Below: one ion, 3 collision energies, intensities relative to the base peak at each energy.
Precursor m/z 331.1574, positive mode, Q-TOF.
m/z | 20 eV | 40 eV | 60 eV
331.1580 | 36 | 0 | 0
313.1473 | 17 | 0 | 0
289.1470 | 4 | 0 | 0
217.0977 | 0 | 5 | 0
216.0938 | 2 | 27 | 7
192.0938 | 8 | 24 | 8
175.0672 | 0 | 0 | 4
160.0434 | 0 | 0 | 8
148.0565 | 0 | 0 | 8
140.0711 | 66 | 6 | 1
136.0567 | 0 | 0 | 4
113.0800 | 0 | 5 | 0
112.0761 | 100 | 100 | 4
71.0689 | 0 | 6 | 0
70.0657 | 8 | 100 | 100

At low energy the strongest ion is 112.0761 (C6H10NO+), but at high energy 70.0657 (C4H8N+) outgrows it.
What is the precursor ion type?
[M+H]+
Which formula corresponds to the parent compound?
C17H19FN4O2
Write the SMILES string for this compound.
CC(=O)N1CCCC1C(=O)Nc1cc(C)n(-c2cccc(F)c2)n1
Annotated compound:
(2S)-1-acetyl-N-[1-(3-fluorophenyl)-5-methyl-1H-pyrazol-3-yl]pyrrolidine-2-carboxamide
